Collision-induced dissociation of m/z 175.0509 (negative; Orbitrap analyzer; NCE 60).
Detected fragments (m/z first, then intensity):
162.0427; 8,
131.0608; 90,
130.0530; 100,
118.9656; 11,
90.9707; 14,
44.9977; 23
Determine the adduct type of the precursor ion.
[M-H]-
Determine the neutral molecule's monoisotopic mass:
176.0586
Write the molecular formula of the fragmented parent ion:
C9H7N2O2-
Peak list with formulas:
162.0427 C8H6N2O2-; 131.0608 C8H7N2-; 130.0530 C8H6N2-; 44.9977 CHO2-
Fragment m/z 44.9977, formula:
CHO2-
Precursor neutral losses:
CO2 (carbon dioxide) to 131.0608
Which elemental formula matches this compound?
C9H8N2O2
Equivalents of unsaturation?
7
Functional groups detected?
carboxylic acid; benzene ring; imidazole
Elucidated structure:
Cc1nc2c(C(=O)O)cccc2[nH]1
